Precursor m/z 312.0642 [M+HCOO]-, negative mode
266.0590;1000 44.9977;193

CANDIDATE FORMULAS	C11H16ClF2NS (0.0 ppm), C13H14ClNO3 (-0.8 ppm), C9H12F3N3OS (+2.5 ppm); 16 CHNOPSFCl formulas within 5 ppm
FORMULA	C13H14ClNO3
FRAGMENTS	266.0590 C13H13ClNO3-
SMILES	CC(C)(O)CNC(=O)c1ccc(Cl)c2occc12
INSTRUMENT	Orbitrap ID-X
COLLISION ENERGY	NCE 15%
